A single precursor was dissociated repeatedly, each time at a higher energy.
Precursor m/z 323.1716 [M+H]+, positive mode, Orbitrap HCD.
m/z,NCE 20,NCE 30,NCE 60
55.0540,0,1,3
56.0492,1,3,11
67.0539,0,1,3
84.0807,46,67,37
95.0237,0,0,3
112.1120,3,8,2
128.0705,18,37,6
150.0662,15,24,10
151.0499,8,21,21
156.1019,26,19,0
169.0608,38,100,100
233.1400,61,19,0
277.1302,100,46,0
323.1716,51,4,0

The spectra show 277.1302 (C13H17N4O3+) as the strongest signal at low energy, with 169.0608 (C7H9N2O3+) taking its place at high energy.
Determine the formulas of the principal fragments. 277.1302 C13H17N4O3+; 233.1400 C12H17N4O+; 169.0608 C7H9N2O3+; 156.1019 C8H14NO2+; 151.0499 C7H7N2O2+; 150.0662 C7H8N3O+; 128.0705 C6H10NO2+; 84.0807 C5H10N+
Formula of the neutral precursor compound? C15H22N4O4
SMILES: CCOC(=O)N1CCC(NC(=O)c2cc3n(n2)CCCO3)CC1
